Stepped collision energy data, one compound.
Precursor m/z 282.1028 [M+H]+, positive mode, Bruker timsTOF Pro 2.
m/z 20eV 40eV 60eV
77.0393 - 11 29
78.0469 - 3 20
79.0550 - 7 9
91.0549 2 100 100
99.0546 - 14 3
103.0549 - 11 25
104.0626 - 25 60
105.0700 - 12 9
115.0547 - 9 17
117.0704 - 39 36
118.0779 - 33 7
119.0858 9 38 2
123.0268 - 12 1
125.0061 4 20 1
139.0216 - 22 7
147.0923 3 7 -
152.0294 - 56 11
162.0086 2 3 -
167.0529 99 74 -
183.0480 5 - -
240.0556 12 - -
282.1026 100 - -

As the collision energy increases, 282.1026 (C11H16N5O2S+) gives way to 91.0549 (C7H7+) as the dominant ion.
FRAGMENTS	240.0556 C8H10N5O2S+, 167.0529 C9H11OS+, 139.0216 C7H7OS+, 125.0061 C6H5OS+, 123.0268 C7H7S+, 119.0858 C9H11+, 118.0779 C9H10+, 117.0704 C9H9+
FORMULA	C11H15N5O2S
SMILES	CC(C)c1ccc(S(=O)(=O)Nc2nnn(C)n2)cc1
